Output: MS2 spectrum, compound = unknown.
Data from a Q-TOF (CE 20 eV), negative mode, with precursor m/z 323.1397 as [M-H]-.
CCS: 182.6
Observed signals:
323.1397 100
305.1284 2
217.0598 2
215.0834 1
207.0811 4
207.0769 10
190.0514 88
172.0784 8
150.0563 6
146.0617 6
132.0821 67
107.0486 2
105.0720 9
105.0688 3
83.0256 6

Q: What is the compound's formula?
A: C19H20N2O3
Q: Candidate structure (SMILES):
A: COc1cccc(C(=O)NCC(=O)NCC2Cc3ccccc32)c1
